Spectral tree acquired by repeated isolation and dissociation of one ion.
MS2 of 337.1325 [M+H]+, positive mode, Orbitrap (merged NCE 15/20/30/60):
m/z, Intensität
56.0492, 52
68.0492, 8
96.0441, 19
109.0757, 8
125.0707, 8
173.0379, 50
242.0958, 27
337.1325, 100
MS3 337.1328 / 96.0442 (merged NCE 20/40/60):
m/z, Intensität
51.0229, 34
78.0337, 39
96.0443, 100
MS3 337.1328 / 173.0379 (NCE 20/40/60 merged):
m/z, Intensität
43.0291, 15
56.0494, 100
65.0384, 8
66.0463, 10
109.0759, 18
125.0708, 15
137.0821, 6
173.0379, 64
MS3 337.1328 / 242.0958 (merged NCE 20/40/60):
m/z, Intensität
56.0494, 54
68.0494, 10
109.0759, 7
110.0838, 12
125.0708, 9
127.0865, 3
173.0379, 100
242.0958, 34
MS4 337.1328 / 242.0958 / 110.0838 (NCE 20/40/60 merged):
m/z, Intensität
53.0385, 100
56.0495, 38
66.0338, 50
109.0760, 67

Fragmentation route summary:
C15H21N4O3S+, minus C10H15N3O2S gives C5H6NO+
C15H21N4O3S+, minus C9H12N2O gives C6H9N2O2S+
C15H21N4O3S+, minus C5H5NO gives C10H16N3O2S+, minus C4H6NO2S gives C6H10N2+
Q: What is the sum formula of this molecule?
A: C15H20N4O3S
Q: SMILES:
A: Cc1nn(C)c(C)c1S(=O)(=O)N1CCC(Oc2ccccn2)C1
